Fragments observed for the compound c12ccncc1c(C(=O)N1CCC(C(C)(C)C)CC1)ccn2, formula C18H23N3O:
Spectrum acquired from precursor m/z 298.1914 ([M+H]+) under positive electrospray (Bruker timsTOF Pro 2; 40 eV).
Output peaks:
+++ (>30%) at m/z 159.0562 [C9H7N2O+].
++ (5-30%) at m/z 130.0534 [C8H6N2+] / 131.0614 [C8H7N2+] / 298.1919 [C18H24N3O+].
+ (<5%) at m/z 241.1218 [C14H15N3O+].
CCS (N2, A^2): 179.8
